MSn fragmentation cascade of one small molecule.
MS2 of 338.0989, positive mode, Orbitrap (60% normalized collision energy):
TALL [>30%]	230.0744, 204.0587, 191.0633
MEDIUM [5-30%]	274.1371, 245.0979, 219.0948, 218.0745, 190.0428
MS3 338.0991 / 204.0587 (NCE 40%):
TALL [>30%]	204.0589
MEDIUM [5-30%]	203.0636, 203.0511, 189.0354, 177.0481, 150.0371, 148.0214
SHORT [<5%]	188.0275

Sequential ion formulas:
C15H20N3O2S2+, minus C5H10O2S gives C10H10N3S+
{"adduct": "[M+H]+", "formula": "C15H19N3O2S2", "smiles": "C1CS(=O)(=O)C(C)(C)CN1c1ncnc2sc3c(c12)CCC3"}
